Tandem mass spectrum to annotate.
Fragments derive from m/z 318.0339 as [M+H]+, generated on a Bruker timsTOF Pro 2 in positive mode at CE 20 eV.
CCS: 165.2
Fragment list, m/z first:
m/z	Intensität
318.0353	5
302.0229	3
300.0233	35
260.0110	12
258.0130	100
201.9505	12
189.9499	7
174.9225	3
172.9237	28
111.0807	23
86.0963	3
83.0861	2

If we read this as [M+H]+, the neutral should be 318.0339 - 1.0073 = 317.0266 Da.
Elemental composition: C12H16BrNO4, +1.1 ppm, RDBE 5.
Proposed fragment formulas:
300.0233 C12H15BrNO3+, loss of water (H2O)
258.0130 C10H13BrNO2+, loss of acetic acid (C2H4O2)
201.9505 C6H5BrNO2+, loss of C6H12O2
189.9499 C5H5BrNO2+, loss of C7H12O2
172.9237 C5H2BrO2+, loss of C7H15NO2
111.0807 C7H11O+, loss of C5H6BrNO3
Record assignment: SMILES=CC(C)CC(CC(=O)O)NC(=O)c1coc(Br)c1; formula=C12H16BrNO4
